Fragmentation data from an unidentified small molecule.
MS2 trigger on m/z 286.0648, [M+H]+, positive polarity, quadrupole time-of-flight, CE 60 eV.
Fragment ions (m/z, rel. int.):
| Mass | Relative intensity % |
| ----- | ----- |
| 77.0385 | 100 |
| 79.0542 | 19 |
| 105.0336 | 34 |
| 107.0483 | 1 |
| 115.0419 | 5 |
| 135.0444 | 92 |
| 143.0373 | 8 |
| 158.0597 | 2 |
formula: C14H11N3O2S
name: N-[(1,3-dioxaindan-5-yl)methyl]thieno[3,2-d]pyrimidin-4-amine
smiles: n1cnc2ccsc2c1NCc1ccc2c(c1)OCO2
